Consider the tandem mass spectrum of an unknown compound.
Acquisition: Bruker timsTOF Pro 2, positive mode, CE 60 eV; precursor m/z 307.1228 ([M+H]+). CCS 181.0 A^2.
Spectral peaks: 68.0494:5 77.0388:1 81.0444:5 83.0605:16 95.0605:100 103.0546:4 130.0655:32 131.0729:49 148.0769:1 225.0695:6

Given [M+H]+, one obtains M = 307.1228 - 1.0073 = 306.1155 Da.
Formula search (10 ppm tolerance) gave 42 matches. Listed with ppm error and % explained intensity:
C22H14N2 -0.6 ppm, 99%
C14H18N4O2S +1.6 ppm, 100%
C16H19ClN2O2 +6.6 ppm, 100%
C15H19N2O3P +7.2 ppm, 100%
The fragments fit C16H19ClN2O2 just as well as C14H18N4O2S, but the true formula is C14H18N4O2S (+1.6 ppm, RDBE 8).
Product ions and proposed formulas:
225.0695 C10H13N2O2S+, loss of C4H6N2
131.0729 C9H9N+, loss of C5H10N3O2S
130.0655 C9H8N+, loss of C5H11N3O2S
95.0605 C5H7N2+, loss of C9H12N2O2S
83.0605 C4H7N2+, loss of C10H12N2O2S
Likely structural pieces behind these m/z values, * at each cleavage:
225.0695 *CN1CCc2cc(S(=O)(=O)NC)ccc21
131.0729 *CN1CCc2cc(*)ccc21
130.0655 *CN1CCc2cc(*)ccc21
95.0605 *Cc1cncn1C
Answer: C14H18N4O2S, c1(S(=O)(=O)NC)ccc2c(c1)CCN2Cc1cncn1C
